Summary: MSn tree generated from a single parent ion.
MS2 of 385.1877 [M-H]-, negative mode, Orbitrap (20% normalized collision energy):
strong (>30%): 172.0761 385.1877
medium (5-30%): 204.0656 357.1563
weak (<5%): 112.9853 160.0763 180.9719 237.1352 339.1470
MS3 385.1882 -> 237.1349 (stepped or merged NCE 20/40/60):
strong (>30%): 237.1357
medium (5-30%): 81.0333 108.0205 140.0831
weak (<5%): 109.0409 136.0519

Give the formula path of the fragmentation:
C20H25N4O4- -(C9H8O2)-> C11H17N4O2-
Suggest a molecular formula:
C20H26N4O4
Output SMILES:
CCOc1ccccc1C(=O)N1CCCC1C(=O)Nc1cnn(CCOC)c1
